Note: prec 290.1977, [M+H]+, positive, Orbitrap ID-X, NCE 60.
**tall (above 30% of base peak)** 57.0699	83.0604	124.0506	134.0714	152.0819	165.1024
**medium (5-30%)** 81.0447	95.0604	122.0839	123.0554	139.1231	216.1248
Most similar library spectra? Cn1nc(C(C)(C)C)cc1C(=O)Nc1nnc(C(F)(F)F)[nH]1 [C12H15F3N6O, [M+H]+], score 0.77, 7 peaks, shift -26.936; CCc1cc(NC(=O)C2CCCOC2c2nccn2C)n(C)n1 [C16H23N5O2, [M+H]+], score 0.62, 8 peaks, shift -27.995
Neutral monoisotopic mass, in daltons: 289.1903
Which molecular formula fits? C15H23N5O
Key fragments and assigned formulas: 165.1024 C9H13N2O+; 83.0604 C4H7N2+; 57.0699 C4H9+
Class-specific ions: 57.0699 = butyl cation
Annotated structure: CCc1[nH]nc(NC(=O)c2cc(C(C)(C)C)nn2C)c1C
